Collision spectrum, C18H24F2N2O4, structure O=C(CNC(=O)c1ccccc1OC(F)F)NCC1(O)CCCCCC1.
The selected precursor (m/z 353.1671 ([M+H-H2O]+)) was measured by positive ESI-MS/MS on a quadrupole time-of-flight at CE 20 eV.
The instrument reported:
67.054 2 C5H7+
109.102 26 C8H13+
126.128 42 C8H16N+
171.026 24 C8H5F2O2+
200.052 24 C9H8F2NO2+
205.061 3 C10H9N2O3+
228.047 100 C10H8F2NO3+
245.074 10 C10H11F2N2O3+
313.155 4 C18H21N2O3+
353.167 20 C18H23F2N2O3+
Collision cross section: 182.5
